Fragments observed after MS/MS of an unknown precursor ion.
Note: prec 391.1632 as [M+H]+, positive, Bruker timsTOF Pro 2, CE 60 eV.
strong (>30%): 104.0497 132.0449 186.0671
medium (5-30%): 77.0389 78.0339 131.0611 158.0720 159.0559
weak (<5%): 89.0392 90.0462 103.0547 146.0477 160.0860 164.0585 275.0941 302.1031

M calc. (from [M+H]+): 391.1632 - 1.0073 = 390.1559 Da
Candidates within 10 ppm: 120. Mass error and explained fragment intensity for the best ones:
C14H21F3N8S -0.7 ppm, 99%
C16H19FN8O3 -1.3 ppm, 100%
C19H18N8O2 +1.7 ppm, 100%
Equal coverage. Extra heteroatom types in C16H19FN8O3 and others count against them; C19H18N8O2 stands (+1.7 ppm, RDBE 15).
Major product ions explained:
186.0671 C10H8N3O+, loss of C9H11N5O
158.0720 C9H8N3+, loss of C10H11N5O2
132.0449 C8H6NO+, loss of C11H13N7O
104.0497 C7H6N+, loss of C12H13N7O2
77.0389 C6H5+, loss of C13H14N8O2; phenyl
Result: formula C19H18N8O2, SMILES C(=O)(Nc1ccc(OC)c(-n2nnnc2C)c1)c1ccc(-n2cncn2)cc1C
